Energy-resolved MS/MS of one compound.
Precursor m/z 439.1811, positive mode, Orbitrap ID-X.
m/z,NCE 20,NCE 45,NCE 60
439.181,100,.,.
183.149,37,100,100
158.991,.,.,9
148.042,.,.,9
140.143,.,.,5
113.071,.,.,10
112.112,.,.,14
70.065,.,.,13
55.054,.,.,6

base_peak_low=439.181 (C20H28FN4O4S+); base_peak_high=183.149 (C10H19N2O+)
adduct	[M+H]+
fragments	183.149 C10H19N2O+; 112.112 C7H14N+; 70.065 C4H8N+
formula	C20H27FN4O4S
smiles	N1(CCCNC(=O)c2nc(CCS(=O)(=O)c3ccc(F)cc3)no2)CCCC(C)C1
name	3-[2-(4-FLUOROBENZENESULFONYL)ETHYL]-N-[3-(3-METHYLPIPERIDIN-1-YL)PROPYL]-1,2,4-OXADIAZOLE-5-CARBOXAMIDE
